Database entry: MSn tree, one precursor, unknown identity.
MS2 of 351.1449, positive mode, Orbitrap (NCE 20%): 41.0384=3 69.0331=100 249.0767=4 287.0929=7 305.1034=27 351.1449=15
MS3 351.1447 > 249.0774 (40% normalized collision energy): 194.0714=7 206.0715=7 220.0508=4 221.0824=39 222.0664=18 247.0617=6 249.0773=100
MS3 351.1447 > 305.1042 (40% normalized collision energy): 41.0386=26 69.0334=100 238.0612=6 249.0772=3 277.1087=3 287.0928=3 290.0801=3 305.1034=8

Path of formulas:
C19H19N4O3+ -(C5H10O2)-> C14H9N4O+
C19H19N4O3+ -(C2H6O)-> C17H13N4O2+
adduct	[M+H]+
formula	C19H18N4O3
smiles	c1nc(-c2cccc(NC(=O)C(=C)C)c2)c2c(C(=O)OCC)c[nH]c2n1
name	JAK3-IN-6
